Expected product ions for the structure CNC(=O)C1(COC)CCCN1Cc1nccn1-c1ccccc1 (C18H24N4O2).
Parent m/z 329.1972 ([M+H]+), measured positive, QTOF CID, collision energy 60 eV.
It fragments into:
ABUNDANT, 30-100%: 82.065 [C5H8N+], 103.054, 114.092 [C6H12NO+], 130.065, 156.069 [C10H8N2+], 157.076 [C10H9N2+]. LESS ABUNDANT, 5-30%: 77.039 [C6H5+], 85.065 [C5H9O+], 104.050 [C7H6N+], 116.050 [C8H6N+], 117.057 [C8H7N+], 155.060 [C10H7N2+].
Collision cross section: 178.9
